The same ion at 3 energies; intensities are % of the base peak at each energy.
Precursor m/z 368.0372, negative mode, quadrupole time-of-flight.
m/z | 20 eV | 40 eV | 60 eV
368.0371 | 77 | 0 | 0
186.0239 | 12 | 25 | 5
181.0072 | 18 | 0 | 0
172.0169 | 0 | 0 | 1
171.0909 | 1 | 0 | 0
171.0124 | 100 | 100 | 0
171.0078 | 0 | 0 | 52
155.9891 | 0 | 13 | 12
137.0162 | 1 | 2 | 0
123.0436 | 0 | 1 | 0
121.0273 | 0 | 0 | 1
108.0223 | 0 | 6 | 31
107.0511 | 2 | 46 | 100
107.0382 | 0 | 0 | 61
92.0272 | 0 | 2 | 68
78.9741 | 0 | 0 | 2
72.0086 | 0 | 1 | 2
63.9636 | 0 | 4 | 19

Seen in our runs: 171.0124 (C7H7O3S-) tops the low-energy scan, 107.0511 (C7H7O-) tops the high-energy scan.
Adduct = [M-H]-
Fragments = 186.0239 C7H8NO3S-, 181.0072 C9H6ClO2-, 171.0124 C7H7O3S-, 107.0511 C7H7O-, 63.9636 O2S-
Formula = C16H16ClNO5S
Smiles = COc1ccc(S(=O)(=O)NC(Cc2ccc(Cl)cc2)C(=O)O)cc1
